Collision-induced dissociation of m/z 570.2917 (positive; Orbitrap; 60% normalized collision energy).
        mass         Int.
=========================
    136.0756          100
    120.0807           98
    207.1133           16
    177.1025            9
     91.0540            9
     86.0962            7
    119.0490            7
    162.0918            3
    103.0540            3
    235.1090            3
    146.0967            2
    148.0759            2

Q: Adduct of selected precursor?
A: [M+H]+
Q: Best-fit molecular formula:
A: C29H39N5O7
Q: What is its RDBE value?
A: 13
Q: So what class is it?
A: Organic acids and derivatives > Carboxylic acids and derivatives > Amino acids, peptides, and analogues
Q: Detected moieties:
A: carboxylic acid; amide; phenol; primary amine; benzene ring
Q: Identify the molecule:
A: DADLE
Q: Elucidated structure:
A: C(=O)(CNC(=O)C(C)NC(=O)C(N)Cc1ccc(O)cc1)NC(Cc1ccccc1)C(=O)NC(CC(C)C)C(=O)O
